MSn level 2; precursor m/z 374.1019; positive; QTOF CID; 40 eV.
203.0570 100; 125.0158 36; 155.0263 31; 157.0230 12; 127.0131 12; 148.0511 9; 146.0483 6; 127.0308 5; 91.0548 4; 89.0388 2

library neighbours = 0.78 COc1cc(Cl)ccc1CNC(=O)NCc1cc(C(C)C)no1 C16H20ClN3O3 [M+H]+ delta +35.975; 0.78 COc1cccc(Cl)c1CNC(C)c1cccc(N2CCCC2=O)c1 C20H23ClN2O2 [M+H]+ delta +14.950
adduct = [M+H]+
formula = C17H16ClN5O3
precursor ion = C17H17ClN5O3+
diagnostic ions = 125.0158 = chlorobenzyl, 91.0548 = benzyl/tropylium
groups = amide, methoxy, benzene ring, pyrazole, aryl chloride
smiles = COc1ccc(Cl)cc1CNC(=O)c1cnn(-c2ccc(=O)[nH]n2)c1C
